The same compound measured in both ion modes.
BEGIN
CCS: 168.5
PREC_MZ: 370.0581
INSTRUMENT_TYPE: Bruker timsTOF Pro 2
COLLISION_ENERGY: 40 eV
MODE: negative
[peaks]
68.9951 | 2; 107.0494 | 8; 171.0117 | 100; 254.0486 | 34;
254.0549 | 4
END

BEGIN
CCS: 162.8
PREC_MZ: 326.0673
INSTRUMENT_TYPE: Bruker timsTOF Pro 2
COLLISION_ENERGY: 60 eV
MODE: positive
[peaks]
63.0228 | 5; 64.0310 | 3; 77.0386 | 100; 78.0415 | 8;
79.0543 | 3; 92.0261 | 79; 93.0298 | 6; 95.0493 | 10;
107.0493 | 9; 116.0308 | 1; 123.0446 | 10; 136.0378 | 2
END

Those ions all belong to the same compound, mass 325.0599 from 370.0581 as [M+HCOO]-, 325.0600 from 326.0673 as [M+H]+.
- Assigned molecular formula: C12H14F3NO4S
- Major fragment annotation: from the [M+H]+ precursor, 107.0493 C7H7O+, 95.0493 C6H7O+, 92.0261 C6H4O+, 77.0386 C6H5+, 63.0228 C5H3+
- Output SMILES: COc1ccc(S(=O)(=O)N2CCC(O)(C(F)(F)F)C2)cc1
